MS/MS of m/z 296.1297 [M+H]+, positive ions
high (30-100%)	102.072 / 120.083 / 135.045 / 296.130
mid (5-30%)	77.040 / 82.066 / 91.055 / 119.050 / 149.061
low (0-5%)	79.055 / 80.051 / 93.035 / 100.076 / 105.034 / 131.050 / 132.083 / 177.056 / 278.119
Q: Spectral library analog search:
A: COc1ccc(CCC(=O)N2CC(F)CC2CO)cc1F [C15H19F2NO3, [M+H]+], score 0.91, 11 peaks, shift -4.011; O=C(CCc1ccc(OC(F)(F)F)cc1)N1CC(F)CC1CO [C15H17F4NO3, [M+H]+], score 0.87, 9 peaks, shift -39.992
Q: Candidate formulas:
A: C15H18FNO4 (+1.5 ppm), C13H20F3NOS (+2.2 ppm), C10H18F5NO3 (+5.9 ppm); 28 CHNOPSFCl formulas within 10 ppm
Q: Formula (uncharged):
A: C15H18FNO4
Q: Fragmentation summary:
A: 120.083 C5H11FNO+, 102.072 C5H9FN+, 91.055 C4H8FO+, 82.066 C5H8N+
Q: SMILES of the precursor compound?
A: O=C(CCc1cccc2c1OCO2)N1CC(F)CC1CO
Q: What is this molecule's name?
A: 3-(1,3-dioxaindan-4-yl)-1-[(2S,4S)-4-fluoro-2-(hydroxymethyl)pyrrolidin-1-yl]propan-1-one
Q: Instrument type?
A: Bruker timsTOF Pro 2
Q: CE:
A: stepped 20/40/60 eV
Q: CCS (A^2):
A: 159.3
